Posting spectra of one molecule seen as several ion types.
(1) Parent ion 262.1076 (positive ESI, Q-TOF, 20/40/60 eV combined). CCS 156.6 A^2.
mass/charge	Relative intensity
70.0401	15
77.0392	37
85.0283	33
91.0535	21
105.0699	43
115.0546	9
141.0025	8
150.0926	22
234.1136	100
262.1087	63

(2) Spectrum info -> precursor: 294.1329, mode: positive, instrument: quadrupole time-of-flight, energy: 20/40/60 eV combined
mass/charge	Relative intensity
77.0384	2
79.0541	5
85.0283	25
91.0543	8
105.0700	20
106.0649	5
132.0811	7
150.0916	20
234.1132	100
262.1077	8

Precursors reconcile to 293.1265 from 262.1076 as [M+H-CH3OH]+; 293.1256 from 294.1329 as [M+H]+.
Which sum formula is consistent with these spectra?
C15H19NO5
Main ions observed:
from the [M+H]+ precursor, 262.1077 C14H16NO4+; 234.1132 C13H16NO3+; 150.0916 C9H12NO+; 105.0700 C8H9+; 85.0283 C4H5O2+
What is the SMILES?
c1(C(OC)C(=O)N2CCOC(CC(=O)O)C2)ccccc1
